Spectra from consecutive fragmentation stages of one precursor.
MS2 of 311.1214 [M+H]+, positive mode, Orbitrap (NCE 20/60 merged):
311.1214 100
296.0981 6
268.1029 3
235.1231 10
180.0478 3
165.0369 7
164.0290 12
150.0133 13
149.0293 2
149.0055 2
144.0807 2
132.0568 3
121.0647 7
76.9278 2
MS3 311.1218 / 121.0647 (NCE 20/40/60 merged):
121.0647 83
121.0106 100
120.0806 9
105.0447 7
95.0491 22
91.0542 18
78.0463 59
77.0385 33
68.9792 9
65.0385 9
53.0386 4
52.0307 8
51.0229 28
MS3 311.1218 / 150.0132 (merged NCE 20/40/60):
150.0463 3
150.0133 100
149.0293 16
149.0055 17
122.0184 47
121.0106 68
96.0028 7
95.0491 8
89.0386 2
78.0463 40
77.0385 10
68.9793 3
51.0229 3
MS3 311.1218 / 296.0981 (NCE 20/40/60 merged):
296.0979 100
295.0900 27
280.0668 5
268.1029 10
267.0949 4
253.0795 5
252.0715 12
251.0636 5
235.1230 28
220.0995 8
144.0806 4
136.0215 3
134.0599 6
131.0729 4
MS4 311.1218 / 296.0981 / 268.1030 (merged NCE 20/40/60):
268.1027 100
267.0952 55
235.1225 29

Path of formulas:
C18H19N2OS+, minus CH3 gives C17H16N2OS+, minus CO gives C16H16N2S+
formula	C18H18N2OS
smiles	COc1ccc(-c2csc(Nc3cccc(C)c3C)n2)cc1
